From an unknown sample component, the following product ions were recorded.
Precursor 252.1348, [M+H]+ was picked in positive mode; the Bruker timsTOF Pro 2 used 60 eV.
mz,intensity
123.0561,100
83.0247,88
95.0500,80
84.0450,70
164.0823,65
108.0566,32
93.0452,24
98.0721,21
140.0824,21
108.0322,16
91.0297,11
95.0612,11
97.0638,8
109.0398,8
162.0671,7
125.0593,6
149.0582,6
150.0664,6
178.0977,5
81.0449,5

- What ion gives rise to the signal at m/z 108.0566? C5H6N3+
- Best-fit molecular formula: C12H17N3O3
- Anyone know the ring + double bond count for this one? 6
- What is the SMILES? c1c(C)nc(NC2CCCC2C(=O)O)nc1OC
